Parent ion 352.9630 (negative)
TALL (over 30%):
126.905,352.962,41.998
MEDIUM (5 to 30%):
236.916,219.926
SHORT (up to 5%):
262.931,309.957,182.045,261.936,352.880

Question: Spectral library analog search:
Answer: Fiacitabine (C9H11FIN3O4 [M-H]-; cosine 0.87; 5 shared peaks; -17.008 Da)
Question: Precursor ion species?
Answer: [M-H]-
Question: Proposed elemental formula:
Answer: C9H11IN2O5
Question: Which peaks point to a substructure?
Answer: 126.905 = iodide, 41.998 = cyanate
Question: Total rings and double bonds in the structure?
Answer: 5
Question: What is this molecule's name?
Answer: idoxuridine
Question: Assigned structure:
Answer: O=c1[nH]c(=O)n(C2CC(O)C(CO)O2)cc1I
Question: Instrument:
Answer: Orbitrap ID-X
Question: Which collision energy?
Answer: 20% (normalized)
